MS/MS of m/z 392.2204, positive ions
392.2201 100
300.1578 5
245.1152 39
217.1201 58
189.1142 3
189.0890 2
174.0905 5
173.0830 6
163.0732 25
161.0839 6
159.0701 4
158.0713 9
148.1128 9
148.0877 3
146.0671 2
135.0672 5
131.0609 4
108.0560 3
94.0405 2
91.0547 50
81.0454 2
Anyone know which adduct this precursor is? [M+H]+
MolecularFormula: C21H25N7O
Which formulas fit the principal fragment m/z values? 245.1152 C11H13N6O+; 217.1201 C10H13N6+; 163.0732 C6H7N6+; 148.1128 C10H14N+; 91.0547 C7H7+
Structure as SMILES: Cn1nnc2c(N3CCC(C(=O)N(Cc4ccccc4)C4CC4)CC3)ncnc21
Instrument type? Bruker timsTOF Pro 2
Which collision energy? 20/40/60 eV combined
Collision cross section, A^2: 184.2
